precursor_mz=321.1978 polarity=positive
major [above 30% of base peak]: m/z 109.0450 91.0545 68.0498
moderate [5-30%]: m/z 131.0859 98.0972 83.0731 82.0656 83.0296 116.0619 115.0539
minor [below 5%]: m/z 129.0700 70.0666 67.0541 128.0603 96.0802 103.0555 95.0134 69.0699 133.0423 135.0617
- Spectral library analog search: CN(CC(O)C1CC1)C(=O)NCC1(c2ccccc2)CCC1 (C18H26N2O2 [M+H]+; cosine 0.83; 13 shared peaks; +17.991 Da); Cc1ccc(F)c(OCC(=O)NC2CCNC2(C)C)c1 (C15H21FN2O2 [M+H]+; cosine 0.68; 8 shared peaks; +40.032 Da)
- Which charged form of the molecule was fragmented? [M+H]+
- Monoisotopic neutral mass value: 320.1900
- Which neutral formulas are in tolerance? C19H29O2P (0.0 ppm), C20H29ClO (-0.5 ppm), C18H25FN2O2 (+1.6 ppm), C17H30ClFO2 (-4.1 ppm); 18 CHNOPSFCl formulas within 10 ppm
- Neutral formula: C18H25FN2O2
- Which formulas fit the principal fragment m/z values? 131.0859 C10H11+; 109.0450 C7H6F+; 98.0972 C6H12N+; 83.0731 C5H9N+; 68.0498 C4H6N+
- Substructure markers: 109.0450 = fluorobenzyl
- Substructures: alcohol; urea; benzene ring; aryl fluoride
- Structure, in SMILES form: CN(CC(O)C1CC1)C(=O)NCC1(c2ccc(F)cc2)CCC1
- Proposed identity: 3-(2-cyclopropyl-2-hydroxyethyl)-1-{[1-(4-fluorophenyl)cyclobutyl]methyl}-3-methylurea
- MS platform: Bruker timsTOF Pro 2
- Which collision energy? 60 eV
- CCS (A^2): 173.9
